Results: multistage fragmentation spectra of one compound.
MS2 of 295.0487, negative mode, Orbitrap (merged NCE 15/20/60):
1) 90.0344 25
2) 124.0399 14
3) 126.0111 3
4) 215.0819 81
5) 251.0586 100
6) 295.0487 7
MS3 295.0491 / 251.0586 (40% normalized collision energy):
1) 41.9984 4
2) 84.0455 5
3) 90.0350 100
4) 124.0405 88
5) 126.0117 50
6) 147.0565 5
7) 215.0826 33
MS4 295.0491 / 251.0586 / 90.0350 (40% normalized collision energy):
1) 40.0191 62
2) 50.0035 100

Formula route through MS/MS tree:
C13H12ClN2O4-, minus CO2 gives C12H12ClN2O2-, minus C6H8ClNO2 gives C6H4N-
{"adduct": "[M-H]-", "formula": "C13H13ClN2O4", "smiles": "O=C(CNC(=O)C1CC1)Nc1ccc(Cl)c(C(=O)O)c1"}
